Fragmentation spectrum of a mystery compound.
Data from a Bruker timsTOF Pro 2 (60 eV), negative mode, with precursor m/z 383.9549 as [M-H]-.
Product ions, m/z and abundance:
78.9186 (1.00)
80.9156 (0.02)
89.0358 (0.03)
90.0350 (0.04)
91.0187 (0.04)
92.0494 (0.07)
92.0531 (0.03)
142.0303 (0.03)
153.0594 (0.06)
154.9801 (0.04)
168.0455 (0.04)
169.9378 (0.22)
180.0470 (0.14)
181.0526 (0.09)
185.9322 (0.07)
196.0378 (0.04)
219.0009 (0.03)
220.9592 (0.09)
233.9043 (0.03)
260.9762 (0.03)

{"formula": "C14H12BrNO5S", "name": "4-(4-bromo-3-methoxybenzenesulfonamido)benzoic acid", "smiles": "S(=O)(=O)(Nc1ccc(C(=O)O)cc1)c1ccc(Br)c(OC)c1"}
